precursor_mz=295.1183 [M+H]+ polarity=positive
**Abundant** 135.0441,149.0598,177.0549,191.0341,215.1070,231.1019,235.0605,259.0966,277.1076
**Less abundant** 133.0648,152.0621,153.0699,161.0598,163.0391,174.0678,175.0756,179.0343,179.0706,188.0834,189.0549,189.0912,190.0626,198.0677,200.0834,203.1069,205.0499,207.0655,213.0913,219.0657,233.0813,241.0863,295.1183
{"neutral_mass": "294.1103", "formula": "C15H18O6", "class": "Phenylpropanoids and polyketides / Isocoumarins and derivatives", "smiles": "COc1cc(O)c2c(=O)oc(CC(O)CC(C)O)cc2c1", "name": "3-(2,4-dihydroxypentyl)-8-hydroxy-6-methoxyisochromen-1-one", "instrument": "Orbitrap ID-X, MSn scans merged into one pseudo-MS2", "collision_energy": "NCE 15/20/40/60 merged"}
